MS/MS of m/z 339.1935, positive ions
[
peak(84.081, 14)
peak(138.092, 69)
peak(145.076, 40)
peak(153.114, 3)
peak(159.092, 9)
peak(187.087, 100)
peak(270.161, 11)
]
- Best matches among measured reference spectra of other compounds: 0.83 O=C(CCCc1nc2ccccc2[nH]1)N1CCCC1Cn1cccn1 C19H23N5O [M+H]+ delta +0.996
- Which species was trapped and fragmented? [M+H]+
- Assigned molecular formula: C18H22N6O
- Fragment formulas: 270.161 C16H20N3O+; 187.087 C11H11N2O+; 159.092 C10H11N2+; 145.076 C9H9N2+; 138.092 C8H12NO+; 84.081 C5H10N+
- Library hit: 3-(4-methyl-1H-1,3-benzodiazol-2-yl)-1-{2-[(1H-1,2,4-triazol-1-yl)methyl]pyrrolidin-1-yl}propan-1-one
- Structure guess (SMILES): Cc1cccc2[nH]c(CCC(=O)N3CCCC3Cn3cncn3)nc12
- Which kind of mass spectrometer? Bruker timsTOF Pro 2
- CE: 40 eV
- CCS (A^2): 176.9
